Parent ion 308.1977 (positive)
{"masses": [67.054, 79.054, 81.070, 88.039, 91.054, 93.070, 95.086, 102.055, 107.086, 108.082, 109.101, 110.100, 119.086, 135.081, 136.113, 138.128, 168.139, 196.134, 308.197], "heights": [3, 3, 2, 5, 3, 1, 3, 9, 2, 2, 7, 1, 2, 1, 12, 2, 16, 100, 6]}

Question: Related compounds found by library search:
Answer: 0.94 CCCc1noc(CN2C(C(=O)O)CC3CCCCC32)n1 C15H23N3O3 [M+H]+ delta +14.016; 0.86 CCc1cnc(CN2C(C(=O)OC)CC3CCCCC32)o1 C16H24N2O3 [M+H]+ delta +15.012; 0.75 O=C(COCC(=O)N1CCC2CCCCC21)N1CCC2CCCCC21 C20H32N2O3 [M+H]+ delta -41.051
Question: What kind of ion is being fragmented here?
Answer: [M+H]+
Question: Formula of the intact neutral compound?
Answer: C16H25N3O3
Question: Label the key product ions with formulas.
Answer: 196.134 C11H18NO2+, 168.139 C10H18NO+, 136.113 C9H14N+, 109.101 C8H13+, 102.055 C4H8NO2+, 88.039 C3H6NO2+, 67.054 C5H7+
Question: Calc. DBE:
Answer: 6
Question: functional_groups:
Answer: ester; methoxy; tertiary amine; pyrrolidine
Question: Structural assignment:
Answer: CCCc1noc(CN2C(C(=O)OC)CC3CCCCC32)n1
Question: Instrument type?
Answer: Bruker timsTOF Pro 2
Question: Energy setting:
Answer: 20/40/60 eV combined
Question: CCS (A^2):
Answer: 173.3
